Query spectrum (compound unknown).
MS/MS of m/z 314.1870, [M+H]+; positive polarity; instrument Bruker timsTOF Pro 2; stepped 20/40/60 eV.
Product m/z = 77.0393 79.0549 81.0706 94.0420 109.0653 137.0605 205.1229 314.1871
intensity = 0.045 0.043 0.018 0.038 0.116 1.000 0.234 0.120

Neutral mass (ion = [M+H]+): 314.1870 - 1.0073 = 313.1797 Da.
Taking C18H23N3O2 from the 25 candidates at 10 ppm (+2.2 ppm error, RDBE 9).
Proposed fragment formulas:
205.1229 C13H17O2+, loss of C5H7N3
137.0605 C8H9O2+, loss of C10H15N3
109.0653 C7H9O+, loss of C11H15N3O
79.0549 C6H7+, loss of C12H17N3O2
77.0393 C6H5+, loss of C12H19N3O2; phenyl
All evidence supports C18H23N3O2 with the connectivity COc1ccc(CNc2ccnc(C)n2)c(OC2CCCC2)c1.
